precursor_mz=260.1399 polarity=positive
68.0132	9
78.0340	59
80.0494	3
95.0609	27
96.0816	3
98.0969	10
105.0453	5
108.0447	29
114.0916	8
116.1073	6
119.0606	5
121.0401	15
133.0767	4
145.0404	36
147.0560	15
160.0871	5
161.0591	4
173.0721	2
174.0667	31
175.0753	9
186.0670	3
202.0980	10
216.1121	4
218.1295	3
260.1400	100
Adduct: [M+H]+
Formula: C14H17N3O2
Smiles: CC1CN(c2cc(=O)n3ccccc3n2)CC(C)O1
Instrument: Bruker timsTOF Pro 2
Collision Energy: 40 eV
Ccs: 160.3
